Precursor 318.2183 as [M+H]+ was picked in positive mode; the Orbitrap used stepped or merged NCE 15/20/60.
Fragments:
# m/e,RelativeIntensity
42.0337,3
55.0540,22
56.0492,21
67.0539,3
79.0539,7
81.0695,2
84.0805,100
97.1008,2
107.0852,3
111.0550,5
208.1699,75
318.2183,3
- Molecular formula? C18H27N3O2
- Canonical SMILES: C(CC(=O)N1CCC(Oc2ccc(C)nn2)CC1)C1CCCC1
